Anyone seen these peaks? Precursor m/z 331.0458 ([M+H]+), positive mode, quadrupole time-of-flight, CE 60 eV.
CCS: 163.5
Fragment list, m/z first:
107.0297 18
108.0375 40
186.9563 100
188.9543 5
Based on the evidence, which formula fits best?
C13H16BrFN2O2
Which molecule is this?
(2R,3S)-4-[(4-bromo-2-fluorophenyl)methyl]-2-methylmorpholine-3-carboxamide
Annotation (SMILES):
C1CN(Cc2ccc(Br)cc2F)C(C(N)=O)C(C)O1
